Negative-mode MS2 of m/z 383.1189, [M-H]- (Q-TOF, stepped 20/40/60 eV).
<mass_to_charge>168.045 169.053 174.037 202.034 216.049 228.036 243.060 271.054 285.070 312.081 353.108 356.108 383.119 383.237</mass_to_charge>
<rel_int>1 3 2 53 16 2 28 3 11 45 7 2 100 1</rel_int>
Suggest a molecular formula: C19H20N4O3S. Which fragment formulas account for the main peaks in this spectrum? 353.108 C18H17N4O2S-; 312.081 C16H14N3O2S-; 285.070 C15H13N2O2S-; 243.060 C13H11N2OS-. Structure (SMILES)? CC(=O)N1CC(NC(=O)c2cc(-c3cc(C)sc3C)nc3onc(C)c23)C1. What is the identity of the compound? N-(1-acetylazetidin-3-yl)-6-(2,5-dimethylthiophen-3-yl)-3-methyl-[1,2]oxazolo[5,4-b]pyridine-4-carboxamide.
